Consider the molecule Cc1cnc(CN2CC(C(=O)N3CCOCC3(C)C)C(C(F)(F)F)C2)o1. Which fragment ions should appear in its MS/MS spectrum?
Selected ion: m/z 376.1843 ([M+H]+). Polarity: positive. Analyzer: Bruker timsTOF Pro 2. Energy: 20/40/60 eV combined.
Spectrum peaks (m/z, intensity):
Mass & Height & Ion \\
376.1851 & 100 & C17H25F3N3O3+ \\
293.1482 & 46 & C13H20F3N2O2+ \\
261.0856 & 17 & C11H12F3N2O2+ \\
96.0455 & 16 &  \\
150.0535 & 16 & C6H7F3N+ \\
221.0906 & 11 & C9H12F3N2O+ \\
130.0473 & 7 &  \\
180.0643 & 7 &  \\
178.0483 & 7 & C7H7F3NO+ \\
201.0845 & 6 &  \\
304.1274 & 5 & C13H17F3N3O2+ \\
152.0692 & 3 & C6H9F3N+ \\
128.1079 & 3 & C7H14NO+ \\
209.0906 & 3 & C8H12F3N2O+ \\
223.1059 & 2 & C9H14F3N2O+ \\
281.1476 & 2 & C12H20F3N2O2+ \\
